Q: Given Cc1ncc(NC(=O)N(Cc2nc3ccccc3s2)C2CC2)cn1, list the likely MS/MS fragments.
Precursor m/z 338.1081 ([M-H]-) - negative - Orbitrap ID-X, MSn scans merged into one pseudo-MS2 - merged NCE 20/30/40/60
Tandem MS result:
Tall (> 30 %): 57.9755	134.0069 [C7H4NS-]	203.0643 [C11H11N2S-]
Medium (5–30 %): 41.9981 [CNO-]	123.0148	148.0225 [C8H6NS-]	175.0334 [C9H7N2S-]	176.0538	255.0708	338.1078 [C17H16N5OS-]
Short (≤ 5 %): 80.0504 [C5H6N-]	148.0100	163.0209	188.0411 [C10H8N2S-]	221.0832	295.1016
